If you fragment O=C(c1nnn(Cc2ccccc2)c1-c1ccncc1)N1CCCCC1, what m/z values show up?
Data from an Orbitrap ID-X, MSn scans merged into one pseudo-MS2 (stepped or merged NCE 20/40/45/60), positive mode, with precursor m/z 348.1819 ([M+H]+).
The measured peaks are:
{"data": [[51.0229,34,"C4H3+"],[65.0384,288,"C5H5+"],[69.0695,91,"C5H9+"],[84.0803,79,"C5H10N+"],[91.0540,640,"C7H7+"],[93.0569,33,"C6H7N+"],[98.0962,103],[104.0491,87],[106.0649,202],[112.0752,55,"C6H10NO+"],[118.0522,34],[134.0595,44],[187.1228,197],[207.0914,35],[209.1070,39],[348.1814,999,"C20H22N5O+"]]}
